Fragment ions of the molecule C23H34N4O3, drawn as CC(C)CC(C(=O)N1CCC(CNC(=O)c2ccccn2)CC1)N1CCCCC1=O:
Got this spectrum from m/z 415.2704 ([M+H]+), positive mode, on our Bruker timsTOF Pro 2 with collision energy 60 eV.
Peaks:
69.071|8% C5H9+,84.082|41% C5H10N+,98.096|10% C6H12N+,100.077|26% C5H10NO+,112.076|100% C6H10NO+,126.091|8% C7H12NO+,126.101|4%,127.110|3%,140.144|3% C9H18N+,168.139|65% C10H18NO+,196.132|5% C11H18NO2+.
Ion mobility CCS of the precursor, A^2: 289.4
